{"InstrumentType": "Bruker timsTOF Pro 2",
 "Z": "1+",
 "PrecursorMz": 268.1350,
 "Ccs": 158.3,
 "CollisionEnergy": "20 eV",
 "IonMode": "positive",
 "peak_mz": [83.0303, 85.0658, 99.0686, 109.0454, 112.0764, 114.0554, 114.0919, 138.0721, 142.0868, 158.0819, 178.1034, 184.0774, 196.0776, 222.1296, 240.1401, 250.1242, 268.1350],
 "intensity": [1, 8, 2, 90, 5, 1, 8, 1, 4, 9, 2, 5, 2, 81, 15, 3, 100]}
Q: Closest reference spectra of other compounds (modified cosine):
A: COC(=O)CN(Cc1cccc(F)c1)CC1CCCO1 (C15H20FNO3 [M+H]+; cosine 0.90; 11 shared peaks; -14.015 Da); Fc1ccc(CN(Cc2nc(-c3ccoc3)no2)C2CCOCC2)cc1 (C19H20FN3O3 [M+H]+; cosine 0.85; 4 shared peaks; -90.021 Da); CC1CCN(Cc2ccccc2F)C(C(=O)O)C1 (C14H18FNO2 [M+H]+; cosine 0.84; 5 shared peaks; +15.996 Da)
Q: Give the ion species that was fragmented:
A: [M+H]+
Q: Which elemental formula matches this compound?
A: C14H18FNO3
Q: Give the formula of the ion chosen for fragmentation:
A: C14H19FNO3+
Q: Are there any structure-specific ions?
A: 109.0454 = fluorobenzyl
Q: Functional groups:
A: carboxylic acid, tertiary amine, benzene ring, aryl fluoride
Q: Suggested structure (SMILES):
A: O=C(O)CN(Cc1cccc(F)c1)CC1CCCO1
Q: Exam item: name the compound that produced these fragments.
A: 2-{[(3-fluorophenyl)methyl][(oxolan-2-yl)methyl]amino}acetic acid
